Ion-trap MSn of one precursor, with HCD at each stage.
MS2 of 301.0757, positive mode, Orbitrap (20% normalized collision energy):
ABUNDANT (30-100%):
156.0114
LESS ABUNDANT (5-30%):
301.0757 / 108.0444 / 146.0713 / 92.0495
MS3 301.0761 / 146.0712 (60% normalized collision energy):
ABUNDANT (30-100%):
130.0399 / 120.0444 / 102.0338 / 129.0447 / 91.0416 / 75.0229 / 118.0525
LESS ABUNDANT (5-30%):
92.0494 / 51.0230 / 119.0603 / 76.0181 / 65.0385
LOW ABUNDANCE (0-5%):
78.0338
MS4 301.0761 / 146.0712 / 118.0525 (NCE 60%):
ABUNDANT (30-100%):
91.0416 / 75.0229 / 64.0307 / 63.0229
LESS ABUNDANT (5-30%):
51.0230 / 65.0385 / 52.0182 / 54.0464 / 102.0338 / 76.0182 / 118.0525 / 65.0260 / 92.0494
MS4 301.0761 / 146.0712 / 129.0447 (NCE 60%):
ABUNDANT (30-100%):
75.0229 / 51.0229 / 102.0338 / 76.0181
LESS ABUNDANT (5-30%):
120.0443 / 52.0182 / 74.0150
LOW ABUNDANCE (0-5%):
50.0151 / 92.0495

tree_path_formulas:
C14H13N4O2S+, minus C6H5NO2S gives C8H8N3+, minus CH2N gives C7H6N2+
C14H13N4O2S+, minus C6H5NO2S gives C8H8N3+, minus H3N gives C8H5N2+
{"adduct": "[M+H]+", "formula": "C14H12N4O2S", "smiles": "Nc1ccc(S(=O)(=O)Nc2cnc3ccccc3n2)cc1", "name": "sulfaquinoxaline"}
